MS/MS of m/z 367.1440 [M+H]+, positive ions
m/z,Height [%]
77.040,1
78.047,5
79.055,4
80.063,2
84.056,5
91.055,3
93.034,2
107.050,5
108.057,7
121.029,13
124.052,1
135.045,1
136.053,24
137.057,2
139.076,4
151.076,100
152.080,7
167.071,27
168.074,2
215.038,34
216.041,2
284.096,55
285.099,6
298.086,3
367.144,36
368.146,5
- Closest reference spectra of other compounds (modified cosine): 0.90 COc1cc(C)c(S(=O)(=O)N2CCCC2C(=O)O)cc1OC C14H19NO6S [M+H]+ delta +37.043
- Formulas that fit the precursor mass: C16H22N4O4S (+1.5 ppm), C12H22N4O9 (-5.3 ppm), C14H27ClF3O3P (+7.9 ppm); 94 CHNOPSFCl formulas within 10 ppm
- Assigned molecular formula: C16H22N4O4S
- Precursor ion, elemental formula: C16H23N4O4S+
- Assigned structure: COc1cc(C)c(S(=O)(=O)N2CCCC2c2nncn2C)cc1OC
- Instrument: Bruker timsTOF Pro 2
- Collision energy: 20/40/60 eV combined
- CCS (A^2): 184.7
